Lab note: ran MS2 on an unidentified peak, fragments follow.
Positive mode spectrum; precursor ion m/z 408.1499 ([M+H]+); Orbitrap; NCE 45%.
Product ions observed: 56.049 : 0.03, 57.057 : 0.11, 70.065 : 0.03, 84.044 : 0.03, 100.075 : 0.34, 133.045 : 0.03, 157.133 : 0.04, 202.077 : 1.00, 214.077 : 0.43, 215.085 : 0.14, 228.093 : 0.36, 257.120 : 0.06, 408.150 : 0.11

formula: C18H22FN5O3S
smiles: C1C(N(C)S(=O)(=O)N2CCOCC2)CN1c1ccc(-c2ccc(F)cc2)nn1
